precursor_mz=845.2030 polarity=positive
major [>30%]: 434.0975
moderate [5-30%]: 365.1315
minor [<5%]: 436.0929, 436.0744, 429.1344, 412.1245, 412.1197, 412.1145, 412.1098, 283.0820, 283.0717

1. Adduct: [2M+Na]+
2. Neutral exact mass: 411.1064
3. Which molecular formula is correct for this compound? C18H19F2N3O4S
4. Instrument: Bruker timsTOF Pro 2
5. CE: 20 eV
6. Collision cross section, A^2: 264.6
